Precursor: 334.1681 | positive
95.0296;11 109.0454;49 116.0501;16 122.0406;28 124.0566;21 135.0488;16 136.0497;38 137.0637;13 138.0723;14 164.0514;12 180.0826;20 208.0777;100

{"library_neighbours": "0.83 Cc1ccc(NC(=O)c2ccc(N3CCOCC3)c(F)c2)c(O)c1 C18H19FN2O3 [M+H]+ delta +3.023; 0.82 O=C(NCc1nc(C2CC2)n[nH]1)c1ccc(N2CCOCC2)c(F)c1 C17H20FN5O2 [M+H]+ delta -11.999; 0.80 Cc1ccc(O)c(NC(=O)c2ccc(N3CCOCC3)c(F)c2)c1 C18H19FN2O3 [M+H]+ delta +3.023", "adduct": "[M+H]+", "formula": "C16H20FN5O2", "fragments": "208.0777 C11H11FNO2+; 136.0497 C6H6N3O+; 124.0566 C7H7FN+; 122.0406 C7H5FN+; 109.0454 C7H6F+", "groups": "amide; aniline nitrogen; benzene ring; morpholine; aryl fluoride", "smiles": "Cc1nnc(CNC(=O)c2ccc(N3CCOCC3)c(F)c2)n1C", "instrument": "Bruker timsTOF Pro 2", "collision_energy": "60 eV", "ccs": "185.6"}
